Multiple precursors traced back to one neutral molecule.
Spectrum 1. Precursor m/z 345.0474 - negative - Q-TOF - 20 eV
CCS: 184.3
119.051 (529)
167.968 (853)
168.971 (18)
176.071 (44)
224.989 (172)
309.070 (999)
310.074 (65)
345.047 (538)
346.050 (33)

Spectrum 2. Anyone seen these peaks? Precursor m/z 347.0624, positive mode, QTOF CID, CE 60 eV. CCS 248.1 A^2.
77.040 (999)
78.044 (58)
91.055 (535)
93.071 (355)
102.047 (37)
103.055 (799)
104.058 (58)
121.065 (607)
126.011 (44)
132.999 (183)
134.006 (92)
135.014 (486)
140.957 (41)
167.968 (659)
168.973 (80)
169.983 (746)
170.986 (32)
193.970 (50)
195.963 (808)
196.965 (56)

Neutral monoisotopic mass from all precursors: 346.0547 from 345.0474 as [M-H]-; 346.0551 from 347.0624 as [M+H]+.
1. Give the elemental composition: C17H15ClN2O2S
2. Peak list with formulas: from the [M+H]+ precursor, 195.963 C8H3ClNOS+; 169.983 C7H5ClNS+; 167.968 C7H3ClNS+; 103.055 C8H7+; 77.040 C6H5+
3. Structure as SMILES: CC(c1cccc(O)c1)N(C)C(=O)c1sc2ncccc2c1Cl
